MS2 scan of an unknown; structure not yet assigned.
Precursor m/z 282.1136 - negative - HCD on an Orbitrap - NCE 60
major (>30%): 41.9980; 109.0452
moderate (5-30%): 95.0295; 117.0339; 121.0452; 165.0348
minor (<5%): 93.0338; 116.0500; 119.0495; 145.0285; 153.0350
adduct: [M-H]-
formula: C14H18FNO4
smiles: C(=O)(NC(Cc1ccccc1F)C(=O)O)OC(C)(C)C
